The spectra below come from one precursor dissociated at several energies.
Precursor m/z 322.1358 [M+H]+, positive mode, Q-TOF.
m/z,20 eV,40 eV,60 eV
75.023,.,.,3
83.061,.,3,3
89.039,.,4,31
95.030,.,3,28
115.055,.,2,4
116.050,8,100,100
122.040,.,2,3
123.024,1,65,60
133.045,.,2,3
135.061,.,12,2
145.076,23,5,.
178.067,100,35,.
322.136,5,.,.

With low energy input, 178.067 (C10H9FNO+) is the prominent product ion; with high energy input, 116.050 (C8H6N+) is.
Formula	C19H16FN3O
Smiles	N#Cc1ccc(CNCCc2coc(-c3ccc(F)cc3)n2)cc1
